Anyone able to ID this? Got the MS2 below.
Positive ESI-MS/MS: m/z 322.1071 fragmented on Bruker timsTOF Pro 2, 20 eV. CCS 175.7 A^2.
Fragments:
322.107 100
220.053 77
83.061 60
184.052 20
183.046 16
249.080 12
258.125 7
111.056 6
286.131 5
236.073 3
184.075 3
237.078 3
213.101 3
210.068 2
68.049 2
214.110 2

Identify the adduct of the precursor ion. [M+H]+. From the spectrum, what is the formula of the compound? C14H16ClN5O2. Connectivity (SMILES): CC1CN(Cc2cn(CC(N)=O)nn2)c2cccc(Cl)c2O1.
